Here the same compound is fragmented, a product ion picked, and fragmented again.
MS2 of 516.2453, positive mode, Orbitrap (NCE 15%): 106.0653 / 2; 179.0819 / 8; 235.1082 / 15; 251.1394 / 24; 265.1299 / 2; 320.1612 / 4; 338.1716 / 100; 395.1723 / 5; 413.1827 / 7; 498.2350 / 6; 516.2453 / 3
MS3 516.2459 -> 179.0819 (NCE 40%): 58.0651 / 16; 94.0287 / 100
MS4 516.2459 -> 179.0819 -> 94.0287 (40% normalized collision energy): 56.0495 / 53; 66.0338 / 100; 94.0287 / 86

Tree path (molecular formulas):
C25H34N5O7+ -(C16H23N3O5)-> C9H11N2O2+ -(C4H7NO)-> C5H4NO+
ADDUCT	[M+H]+
FORMULA	C25H33N5O7
CLASS	Organic acids and derivatives > Peptidomimetics > Hybrid peptides
SMILES	CCC(NC(=O)CC(NC(=O)C(CO)NC(=O)C(CC)NC(=O)c1ccc[nH]1)c1ccccc1)C(=O)O
NAME	Asterinin D
MAIN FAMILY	Asteraceae
